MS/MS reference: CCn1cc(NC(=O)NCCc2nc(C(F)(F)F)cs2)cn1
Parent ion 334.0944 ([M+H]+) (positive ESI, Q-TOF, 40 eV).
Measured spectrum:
84.057:0.03, 85.077:0.02, 95.061:0.08, 106.977:0.03, 110.036:0.25, 110.072:0.05, 112.088:0.38, 138.067:0.60, 148.003:0.31, 160.003:0.67, 168.010:1.00, 180.010:0.76, 197.036:0.06, 203.009:0.12, 223.016:0.21
Ion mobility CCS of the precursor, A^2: 172.8
